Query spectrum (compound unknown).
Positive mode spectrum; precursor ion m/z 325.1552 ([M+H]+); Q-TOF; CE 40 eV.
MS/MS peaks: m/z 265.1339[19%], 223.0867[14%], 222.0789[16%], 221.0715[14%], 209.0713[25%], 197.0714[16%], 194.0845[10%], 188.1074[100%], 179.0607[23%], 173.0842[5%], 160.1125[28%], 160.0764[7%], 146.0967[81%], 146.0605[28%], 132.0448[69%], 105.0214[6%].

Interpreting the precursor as [M+H]+ gives M = 325.1552 - 1.0073, i.e. 324.1479 Da.
Got 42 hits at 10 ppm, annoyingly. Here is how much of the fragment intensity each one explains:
C19H20N2O3 +1.6 ppm, 100%
C14H21ClN6O +4.3 ppm, 74%
C13H21N6O2P +4.8 ppm, 86%
C12H17FN8O2 +6.4 ppm, 92%
The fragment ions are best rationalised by C19H20N2O3 (delta +1.6 ppm, RDBE 11).
So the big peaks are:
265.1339 C17H17N2O+, loss of C2H4O2
222.0789 C14H10N2O+, loss of C5H11O2
209.0713 C13H9N2O+, loss of C6H12O2
188.1074 C12H14NO+, loss of C7H7NO2
179.0607 C12H7N2+, loss of C7H14O3
160.1125 C11H14N+, loss of C8H7NO3
146.0967 C10H12N+, loss of C9H9NO3
146.0605 C9H8NO+, loss of C10H13NO2
132.0448 C8H6NO+, loss of C11H15NO2
Fragments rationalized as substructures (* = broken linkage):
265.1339 *c1ccc(C(=O)N2CC(C(C)C)c3ccccc32)cn1
222.0789 *c1ccc(C(=O)N2CC(*)c3ccccc32)cn1
188.1074 *C(=O)N1CC(C(C)C)c2ccccc21
160.1125 *N1CC(C(C)C)c2ccccc21
The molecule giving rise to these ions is COC(=O)c1ccc(C(=O)N2CC(C(C)C)c3ccccc32)cn1 (C19H20N2O3).
